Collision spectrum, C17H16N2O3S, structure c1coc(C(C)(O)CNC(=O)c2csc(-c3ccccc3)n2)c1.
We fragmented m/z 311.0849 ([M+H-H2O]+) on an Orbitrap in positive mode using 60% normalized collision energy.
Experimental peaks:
Ion m/z	RA	Annotation
56.979	15
79.054	7	C6H7+
84.974	4
95.049	4	C6H7O+
105.045	2
116.049	13
133.010	5
146.060	4
160.021	64	C9H6NS+
162.037	2	C9H8NS+
178.032	4
188.028	4
190.032	8	C10H8NOS+
206.027	100
